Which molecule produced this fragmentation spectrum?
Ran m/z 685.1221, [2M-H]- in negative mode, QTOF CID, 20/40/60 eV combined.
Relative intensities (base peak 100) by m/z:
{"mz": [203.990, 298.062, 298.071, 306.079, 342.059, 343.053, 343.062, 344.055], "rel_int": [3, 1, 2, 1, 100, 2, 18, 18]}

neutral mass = 343.0645
precursor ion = C30H35Cl2N2O8S2-
formula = C15H18ClNO4S
rdbe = 7
groups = carboxylic acid, sulfonamide, benzene ring, piperidine, aryl chloride
smiles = Cc1cccc(Cl)c1S(=O)(=O)N1CCC2(CC1)CC2C(=O)O
